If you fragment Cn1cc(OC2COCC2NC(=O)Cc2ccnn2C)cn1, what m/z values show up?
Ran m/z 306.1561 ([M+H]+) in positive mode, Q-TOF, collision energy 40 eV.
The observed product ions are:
dominant (>30%) | 95.0608 / 123.0559 / 96.0683
intermediate (5-30%) | 99.0558 / 111.0560 / 167.0826 / 166.0987 / 184.1092 / 137.0709 / 140.0823 / 192.1139
minor (<5%) | 94.0659 / 149.0712 / 86.0605 / 139.0872 / 125.0717 / 112.0762 / 109.0766 / 97.0403
